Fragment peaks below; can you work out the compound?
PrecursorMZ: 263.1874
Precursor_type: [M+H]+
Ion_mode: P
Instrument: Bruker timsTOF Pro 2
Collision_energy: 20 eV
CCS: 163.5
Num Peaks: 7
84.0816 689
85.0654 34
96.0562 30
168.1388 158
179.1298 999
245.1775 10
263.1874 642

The [M+H]+ assignment implies a neutral mass of 263.1874 - 1.0073 = 262.1801 Da.
Filtering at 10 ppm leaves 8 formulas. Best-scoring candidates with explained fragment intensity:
C11H23FN4O2 -1.5 ppm, 100%
C14H22N4O +2.9 ppm, 100%
C12H27N2O2P -3.4 ppm, 100%
C13H27ClN2O -4.1 ppm, 90%
C7H19FN10 +8.8 ppm, 91%
Candidate C14H22N4O preferred (+2.9 ppm, RDBE 6); candidates such as C11H23FN4O2 achieve the same coverage only with more heteroatom kinds.
Main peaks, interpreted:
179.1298 C9H15N4+, loss of C5H8O
168.1388 C10H18NO+, loss of C4H5N3
85.0654 C5H9O+, loss of C9H14N4
84.0816 C5H10N+, loss of C9H13N3O; tetrahydropyridinium (piperidine type)
Possible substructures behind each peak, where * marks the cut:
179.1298 *N1CCC(Nc2cnccn2)CC1
168.1388 *C1CCN(C(=O)CC(C)C)CC1
85.0654 *C(=O)CC(C)C
84.0816 *C1CCN(*)CC1
Confirmed: O=C(CC(C)C)N1CCC(Nc2cnccn2)CC1 (C14H22N4O).
